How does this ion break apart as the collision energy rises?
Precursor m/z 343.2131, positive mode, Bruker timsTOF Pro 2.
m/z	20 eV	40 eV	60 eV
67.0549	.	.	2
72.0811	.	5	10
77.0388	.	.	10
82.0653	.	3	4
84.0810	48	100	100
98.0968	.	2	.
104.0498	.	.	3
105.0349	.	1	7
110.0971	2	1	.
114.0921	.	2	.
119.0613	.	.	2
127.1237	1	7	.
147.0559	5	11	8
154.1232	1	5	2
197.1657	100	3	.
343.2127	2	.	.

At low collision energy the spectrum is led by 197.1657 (C11H21N2O+); at high energy, 84.0810 (C5H10N+) takes over.
- Precursor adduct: [M+H]+
- Key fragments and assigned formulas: 197.1657 C11H21N2O+; 147.0559 C8H7N2O+; 84.0810 C5H10N+
- What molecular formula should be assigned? C19H26N4O2
- SMILES: CC(C)C(=O)N1CCC(NC(C)c2nnc(-c3ccccc3)o2)CC1
